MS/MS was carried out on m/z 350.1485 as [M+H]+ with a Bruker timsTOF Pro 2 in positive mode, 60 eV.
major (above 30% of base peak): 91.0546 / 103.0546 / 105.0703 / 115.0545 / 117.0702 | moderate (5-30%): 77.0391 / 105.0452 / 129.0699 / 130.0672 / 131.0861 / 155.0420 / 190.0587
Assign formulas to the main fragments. 117.0702 C9H9+, 103.0546 C8H7+, 91.0546 C7H7+. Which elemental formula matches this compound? C18H18F3N3O. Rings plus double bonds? 10. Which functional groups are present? amide; benzene ring; pyrazole; trifluoromethyl. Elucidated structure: O=C(N1CCc2[nH]nc(C(F)(F)F)c2C1)C1(c2ccccc2)CCC1. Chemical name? 5-(1-phenylcyclobutanecarbonyl)-3-(trifluoromethyl)-1H,4H,5H,6H,7H-pyrazolo[4,3-c]pyridine.
